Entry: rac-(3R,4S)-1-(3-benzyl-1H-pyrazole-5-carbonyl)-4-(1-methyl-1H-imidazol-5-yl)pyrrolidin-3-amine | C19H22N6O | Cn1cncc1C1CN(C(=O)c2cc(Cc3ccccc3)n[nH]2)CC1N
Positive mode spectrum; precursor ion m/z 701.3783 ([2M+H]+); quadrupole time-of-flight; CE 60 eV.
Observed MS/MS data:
150.1027	100	C8H12N3+
351.1938	55	C19H23N6O+
207.1498	51
109.0849	40
185.0705	21	C11H9N2O+
